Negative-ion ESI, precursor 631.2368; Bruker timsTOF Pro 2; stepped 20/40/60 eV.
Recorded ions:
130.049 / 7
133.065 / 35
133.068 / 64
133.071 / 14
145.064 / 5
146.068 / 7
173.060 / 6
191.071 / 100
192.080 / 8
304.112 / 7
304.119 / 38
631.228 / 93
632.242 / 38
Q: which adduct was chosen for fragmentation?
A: [2M-H]-
Q: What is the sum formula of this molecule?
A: C17H17FN2O3
Q: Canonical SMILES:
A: CCNC(=O)c1cccc(NC(=O)COc2cccc(F)c2)c1
Q: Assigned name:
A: N-ethyl-3-[2-(3-fluorophenoxy)acetamido]benzamide
